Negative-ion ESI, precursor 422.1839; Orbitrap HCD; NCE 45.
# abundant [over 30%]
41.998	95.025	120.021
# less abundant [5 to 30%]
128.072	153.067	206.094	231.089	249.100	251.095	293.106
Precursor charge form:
[M-H]-
Monoisotopic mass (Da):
423.1907
The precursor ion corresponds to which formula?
C22H24N5O4-
Key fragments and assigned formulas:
206.094 C10H12N3O2-; 153.067 C7H9N2O2-; 120.021 C5H2N3O-; 95.025 C4H3N2O-; 41.998 CNO-
Peak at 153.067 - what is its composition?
C7H9N2O2-
The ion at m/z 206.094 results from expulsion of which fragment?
C12H12N2O2
Are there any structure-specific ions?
41.998 = cyanate
Anyone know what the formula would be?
C22H25N5O4
Total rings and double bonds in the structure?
13
Which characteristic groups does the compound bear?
amide, benzene ring, piperidine
Structure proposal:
CC(=O)N1CCC(NC(=O)C2CCCCN2C(=O)c2ccc(=O)[nH]n2)c2ccccc21
